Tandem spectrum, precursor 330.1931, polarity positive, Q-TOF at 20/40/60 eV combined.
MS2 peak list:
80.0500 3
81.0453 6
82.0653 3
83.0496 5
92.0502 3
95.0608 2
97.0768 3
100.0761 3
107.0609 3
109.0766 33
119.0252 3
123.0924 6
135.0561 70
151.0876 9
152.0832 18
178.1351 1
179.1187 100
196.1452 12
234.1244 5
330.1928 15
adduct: [M+H]+
formula: C17H23N5O2
fragments: 196.1452 C10H18N3O+; 179.1187 C10H15N2O+; 152.0832 C7H10N3O+; 135.0561 C7H7N2O+; 109.0766 C6H9N2+
groups: urea, pyridine, pyrazole
smiles: CCn1cc(C2OCCCC2NC(=O)Nc2ccc(C)nc2)cn1
